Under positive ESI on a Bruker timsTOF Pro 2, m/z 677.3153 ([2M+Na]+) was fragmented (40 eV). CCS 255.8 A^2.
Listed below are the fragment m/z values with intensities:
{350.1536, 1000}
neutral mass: 327.1635
formula: C20H22FNO2
